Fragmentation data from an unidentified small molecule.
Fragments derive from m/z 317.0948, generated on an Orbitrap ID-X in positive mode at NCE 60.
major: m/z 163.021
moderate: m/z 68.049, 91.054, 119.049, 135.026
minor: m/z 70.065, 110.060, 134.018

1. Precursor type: [M+H]+
2. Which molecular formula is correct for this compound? C16H16N2O3S
3. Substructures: amide; furan; thiophene
4. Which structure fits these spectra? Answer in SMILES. Cc1noc(C)c1CC(=O)NCc1cc(-c2ccco2)cs1
